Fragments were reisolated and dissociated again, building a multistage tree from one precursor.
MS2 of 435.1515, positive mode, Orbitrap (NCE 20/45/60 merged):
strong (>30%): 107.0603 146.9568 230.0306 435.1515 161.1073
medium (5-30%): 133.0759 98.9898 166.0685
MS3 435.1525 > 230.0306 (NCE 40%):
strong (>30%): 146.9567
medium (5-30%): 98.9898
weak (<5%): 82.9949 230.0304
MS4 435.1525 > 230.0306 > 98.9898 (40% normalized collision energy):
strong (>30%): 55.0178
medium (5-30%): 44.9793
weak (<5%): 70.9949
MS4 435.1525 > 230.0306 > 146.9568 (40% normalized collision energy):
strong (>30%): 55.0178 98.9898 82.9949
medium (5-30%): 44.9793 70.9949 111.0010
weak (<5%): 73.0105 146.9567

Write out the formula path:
C20H27N4O3S2+ -(C11H15N3O)-> C9H12NO2S2+ -(C5H9N)-> C4H3O2S2+
PRECURSOR_TYPE:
[M+H]+
Composition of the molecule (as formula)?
C20H26N4O3S2
Give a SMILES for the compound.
c1ccnc(N2CCC(NC(=O)C3CCCCN3S(=O)(=O)c3cccs3)CC2)c1
